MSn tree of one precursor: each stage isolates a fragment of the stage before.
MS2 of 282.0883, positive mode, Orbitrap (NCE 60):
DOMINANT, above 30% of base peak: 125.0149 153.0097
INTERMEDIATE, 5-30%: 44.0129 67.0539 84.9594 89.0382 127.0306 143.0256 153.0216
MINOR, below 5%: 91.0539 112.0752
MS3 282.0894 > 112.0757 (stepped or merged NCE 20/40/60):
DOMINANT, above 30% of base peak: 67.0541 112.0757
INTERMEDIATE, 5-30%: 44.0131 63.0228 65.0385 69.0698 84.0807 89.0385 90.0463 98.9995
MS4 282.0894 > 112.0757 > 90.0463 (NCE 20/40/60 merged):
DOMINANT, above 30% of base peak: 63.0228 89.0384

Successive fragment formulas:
C14H17ClNO3+ -(C8H7ClO2)-> C6H10NO+
Adduct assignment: [M+H]+. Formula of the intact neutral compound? C14H16ClNO3. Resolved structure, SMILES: Cc1ccc(C(=O)NC2CCC(C(=O)O)C2)cc1Cl.
